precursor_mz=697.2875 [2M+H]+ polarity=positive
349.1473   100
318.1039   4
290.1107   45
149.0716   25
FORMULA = C17H18F2N4O2
GROUPS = amide; benzene ring; pyridine; aryl fluoride
SMILES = CNC(=O)C(NC(=O)c1ccc(N(C)C)nc1)c1ccc(F)c(F)c1
INSTRUMENT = Bruker timsTOF Pro 2
COLLISION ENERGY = stepped 20/40/60 eV
CCS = 255.3
